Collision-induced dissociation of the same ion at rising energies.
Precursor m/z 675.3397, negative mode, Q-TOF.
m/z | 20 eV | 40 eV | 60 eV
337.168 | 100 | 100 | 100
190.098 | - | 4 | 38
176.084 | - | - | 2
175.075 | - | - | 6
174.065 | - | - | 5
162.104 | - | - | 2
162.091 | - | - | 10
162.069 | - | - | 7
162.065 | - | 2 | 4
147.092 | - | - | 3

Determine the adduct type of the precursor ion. [2M-H]-
Formula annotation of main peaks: 337.168 C19H21N4O2-, 190.098 C10H12N3O-, 162.091 C10H12NO-
Best-fit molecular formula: C19H22N4O2
Identify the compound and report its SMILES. Cc1nc2cc(O)nn2c(C)c1CCC(=O)NC(C)c1ccccc1
